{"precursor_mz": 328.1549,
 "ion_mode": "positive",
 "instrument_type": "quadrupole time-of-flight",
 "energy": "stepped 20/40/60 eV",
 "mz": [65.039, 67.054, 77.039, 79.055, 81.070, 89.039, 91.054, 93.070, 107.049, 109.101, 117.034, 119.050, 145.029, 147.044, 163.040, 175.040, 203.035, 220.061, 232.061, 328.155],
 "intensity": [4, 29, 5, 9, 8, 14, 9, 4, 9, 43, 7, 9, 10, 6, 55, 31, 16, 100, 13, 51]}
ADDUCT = [M+H-H2O]+
FORMULA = C19H23NO5
SMILES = C1CCC(O)C1CCCNC(=O)COc1ccc2ccc(=O)oc2c1
NAME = N-[3-(2-hydroxycyclopentyl)propyl]-2-[(2-oxo-2H-chromen-7-yl)oxy]acetamide
